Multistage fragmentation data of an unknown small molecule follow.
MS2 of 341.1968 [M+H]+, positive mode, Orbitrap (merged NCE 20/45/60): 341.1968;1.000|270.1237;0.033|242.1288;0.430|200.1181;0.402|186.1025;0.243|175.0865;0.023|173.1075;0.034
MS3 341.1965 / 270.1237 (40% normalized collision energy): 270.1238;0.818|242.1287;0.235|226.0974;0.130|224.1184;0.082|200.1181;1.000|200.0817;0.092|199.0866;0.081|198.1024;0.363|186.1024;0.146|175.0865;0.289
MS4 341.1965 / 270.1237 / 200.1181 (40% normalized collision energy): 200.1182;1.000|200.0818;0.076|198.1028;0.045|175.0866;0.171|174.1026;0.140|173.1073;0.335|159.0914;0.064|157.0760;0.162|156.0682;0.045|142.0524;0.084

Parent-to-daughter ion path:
C19H25N4O2+, minus C4H9N gives C15H16N3O2+, minus C3H2O2 gives C12H14N3+
Deduce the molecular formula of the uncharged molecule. C19H24N4O2
Suggested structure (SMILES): C1(C(=O)N2CCCC2)CN(c2ccc3c(C)cc(C)nc3n2)CCO1
Which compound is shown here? 2,4-dimethyl-7-[2-(pyrrolidine-1-carbonyl)morpholin-4-yl]-1,8-naphthyridine
